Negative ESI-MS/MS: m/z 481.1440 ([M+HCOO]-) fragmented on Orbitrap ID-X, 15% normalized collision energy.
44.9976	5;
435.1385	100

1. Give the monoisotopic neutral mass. 436.1457
2. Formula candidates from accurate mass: C15H26FN6O4PS (0.0 ppm), C14H28ClF3N6S2 (+0.1 ppm), C24H24N2O4S (+0.3 ppm), C17H19ClF2N10 (+1.7 ppm), C18H27Cl2FN4O3 (+3.1 ppm); 121 CHNOPSFCl formulas within 5 ppm
3. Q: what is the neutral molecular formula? C24H24N2O4S
4. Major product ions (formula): 435.1385 C24H23N2O4S-
5. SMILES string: COc1ccc(-c2cc(C(=O)N3CCN(C(=O)c4cccc(O)c4)CC3)sc2C)cc1
